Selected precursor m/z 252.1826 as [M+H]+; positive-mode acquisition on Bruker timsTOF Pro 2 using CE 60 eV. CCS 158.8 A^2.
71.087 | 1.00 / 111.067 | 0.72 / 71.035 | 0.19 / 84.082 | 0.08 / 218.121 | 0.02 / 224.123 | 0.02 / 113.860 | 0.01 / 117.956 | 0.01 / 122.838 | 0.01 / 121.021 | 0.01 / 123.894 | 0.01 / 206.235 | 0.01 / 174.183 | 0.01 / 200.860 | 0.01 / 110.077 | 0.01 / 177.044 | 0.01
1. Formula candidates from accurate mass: C12H21N5O (+2.8 ppm), C10H26N3O2P (-3.7 ppm), C11H25NO5 (+8.2 ppm); 5 CHNOPSFCl formulas within 10 ppm
2. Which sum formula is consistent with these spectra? C12H21N5O
3. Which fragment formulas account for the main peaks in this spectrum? 111.067 C4H7N4+; 84.082 C5H10N+; 71.087 C5H11+; 71.035 CH3N4+
4. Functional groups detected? amide
5. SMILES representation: CCC(CC)C(=O)NC(C)c1nnnn1C1CC1
6. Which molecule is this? N-[1-(1-cyclopropyl-1H-1,2,3,4-tetrazol-5-yl)ethyl]-2-ethylbutanamide
